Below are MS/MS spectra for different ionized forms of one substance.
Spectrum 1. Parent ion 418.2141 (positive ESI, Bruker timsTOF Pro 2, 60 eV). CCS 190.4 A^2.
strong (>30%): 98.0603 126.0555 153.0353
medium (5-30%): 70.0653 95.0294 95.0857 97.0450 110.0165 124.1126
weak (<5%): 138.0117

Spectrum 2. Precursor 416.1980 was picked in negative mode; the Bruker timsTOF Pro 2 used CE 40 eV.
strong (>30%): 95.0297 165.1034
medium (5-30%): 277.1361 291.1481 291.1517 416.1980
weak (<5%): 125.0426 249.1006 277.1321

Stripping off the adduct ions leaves 417.2068 from 418.2141 as [M+H]+, 417.2053 from 416.1980 as [M-H]-.
Formula: C22H28FN3O4
Fragments: from the [M-H]- precursor, 291.1517 C16H20FN2O2-; 291.1481 C19H19N2O-; 277.1361 C15H18FN2O2-; 165.1034 C9H13N2O-; 95.0297 C6H4F-
Smiles: COc1ccc(F)cc1C(=O)NC1CN(C(=O)CC2CCNC2=O)CCC12CCC2
